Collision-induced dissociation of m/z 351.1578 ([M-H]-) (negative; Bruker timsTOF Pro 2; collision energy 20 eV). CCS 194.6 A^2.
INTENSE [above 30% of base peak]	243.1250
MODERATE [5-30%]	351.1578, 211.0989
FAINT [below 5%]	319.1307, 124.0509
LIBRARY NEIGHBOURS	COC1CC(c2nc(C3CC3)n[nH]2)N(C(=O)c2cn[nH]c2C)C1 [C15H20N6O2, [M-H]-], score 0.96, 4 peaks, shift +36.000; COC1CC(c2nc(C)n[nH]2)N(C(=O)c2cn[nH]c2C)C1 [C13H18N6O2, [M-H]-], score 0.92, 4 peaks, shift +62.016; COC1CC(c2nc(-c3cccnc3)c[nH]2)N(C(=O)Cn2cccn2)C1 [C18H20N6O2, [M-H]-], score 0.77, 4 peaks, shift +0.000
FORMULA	C18H20N6O2
FRAGMENTS	319.1307 C17H15N6O-, 243.1250 C13H15N4O-, 211.0989 C12H11N4-
SMILES	COC1CC(c2nc(-c3cccnc3)c[nH]2)N(C(=O)Cc2ccn[nH]2)C1
